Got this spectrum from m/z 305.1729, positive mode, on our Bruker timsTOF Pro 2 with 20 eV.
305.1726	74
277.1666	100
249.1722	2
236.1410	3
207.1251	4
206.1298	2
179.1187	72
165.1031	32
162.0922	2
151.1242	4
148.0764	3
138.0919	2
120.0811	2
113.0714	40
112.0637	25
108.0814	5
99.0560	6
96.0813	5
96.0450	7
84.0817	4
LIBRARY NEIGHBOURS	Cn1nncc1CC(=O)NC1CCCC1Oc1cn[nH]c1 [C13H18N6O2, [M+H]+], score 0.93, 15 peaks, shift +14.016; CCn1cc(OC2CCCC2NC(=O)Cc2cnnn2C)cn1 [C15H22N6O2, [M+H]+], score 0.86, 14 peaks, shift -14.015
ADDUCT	[M+H]+
FORMULA	C14H20N6O2
FRAGMENTS	165.1031 C9H13N2O+; 113.0714 C5H9N2O+; 96.0450 C5H6NO+
SMILES	c1(CC(=O)NC2CCCC2Oc2cnn(C)c2)cnnn1C
